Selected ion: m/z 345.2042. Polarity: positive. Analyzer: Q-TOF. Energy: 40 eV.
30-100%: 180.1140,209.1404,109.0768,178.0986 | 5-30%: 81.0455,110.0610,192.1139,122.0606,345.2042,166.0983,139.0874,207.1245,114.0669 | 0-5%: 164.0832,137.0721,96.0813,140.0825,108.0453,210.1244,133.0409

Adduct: [M+H]+
Formula: C17H24N6O2
Smiles: CCn1cc(CC(=O)N2CCC(c3cc(O)nc(N(C)C)n3)C2)cn1
Name: 1-{3-[2-(dimethylamino)-6-hydroxypyrimidin-4-yl]pyrrolidin-1-yl}-2-(1-ethyl-1H-pyrazol-4-yl)ethan-1-one
